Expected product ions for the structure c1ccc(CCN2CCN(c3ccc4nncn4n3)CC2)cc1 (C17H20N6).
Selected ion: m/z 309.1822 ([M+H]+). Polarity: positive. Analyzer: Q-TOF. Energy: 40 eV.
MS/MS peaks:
105.0702 100 C8H9+
121.0512 46 C5H5N4+
97.0763 13 C5H9N2+
240.1514 11
309.1861 9 C17H21N6+
162.0780 7 C7H8N5+
83.0600 7 C4H7N2+
84.0673 6 C4H8N2+
188.0925 6 C9H10N5+
146.0957 6 C10H12N+
77.0378 5 C6H5+
72.0806 5 C4H10N+
217.1182 4 C10H13N6+
149.0969 4
103.0558 3 C8H7+
79.0541 3 C6H7+
160.1137 3 C11H14N+
91.0535 3 C7H7+
214.1324 3
134.0949 3 C9H12N+
Collision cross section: 180.8
